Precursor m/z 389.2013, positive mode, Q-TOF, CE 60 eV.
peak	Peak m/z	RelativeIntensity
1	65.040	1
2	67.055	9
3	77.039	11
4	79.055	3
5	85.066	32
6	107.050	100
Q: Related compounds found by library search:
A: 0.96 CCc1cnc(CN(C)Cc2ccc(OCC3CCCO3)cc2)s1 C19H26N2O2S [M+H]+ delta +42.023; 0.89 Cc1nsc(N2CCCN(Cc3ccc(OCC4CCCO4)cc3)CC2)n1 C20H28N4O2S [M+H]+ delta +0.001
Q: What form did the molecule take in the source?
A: [M+H]+
Q: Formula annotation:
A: C20H28N4O2S
Q: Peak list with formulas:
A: 107.050 C7H7O+; 85.066 C5H9O+; 77.039 C6H5+
Q: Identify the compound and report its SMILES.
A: CCc1nsc(N2CCN(Cc3ccc(OCC4CCCO4)cc3)CC2)n1
